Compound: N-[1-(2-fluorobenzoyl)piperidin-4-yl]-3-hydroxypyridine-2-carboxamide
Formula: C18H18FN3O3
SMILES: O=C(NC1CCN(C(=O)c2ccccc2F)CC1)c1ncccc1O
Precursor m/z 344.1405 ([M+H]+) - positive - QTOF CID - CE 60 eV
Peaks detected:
S (>30%):
95.030 [C6H4F+] 123.025 [C7H4FO+]
M (5-30%):
75.024
W (<5%):
74.016 94.029
Ion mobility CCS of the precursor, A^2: 171.7
